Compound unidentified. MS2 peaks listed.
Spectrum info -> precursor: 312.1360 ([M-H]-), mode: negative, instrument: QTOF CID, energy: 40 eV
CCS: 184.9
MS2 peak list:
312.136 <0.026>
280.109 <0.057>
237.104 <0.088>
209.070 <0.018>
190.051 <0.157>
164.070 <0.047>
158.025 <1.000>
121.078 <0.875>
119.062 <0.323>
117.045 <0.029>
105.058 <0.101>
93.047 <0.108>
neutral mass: 313.1426
precursor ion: C17H18N3O3-
fragments: 280.109 C16H14N3O2-; 237.104 C15H13N2O-; 190.051 C10H8NO3-; 158.025 C9H4NO2-; 121.078 C7H9N2-; 119.062 C7H7N2-; 105.058 C7H7N-; 93.047 C5H5N2-
neutral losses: CH4O (methanol) to 280.109
formula: C17H19N3O3
rdbe: 10
groups: ester; amide; methoxy; benzene ring; pyrazole
smiles: COC(=O)Cc1cccc(NC(=O)c2[nH]nc3c2CCCC3)c1
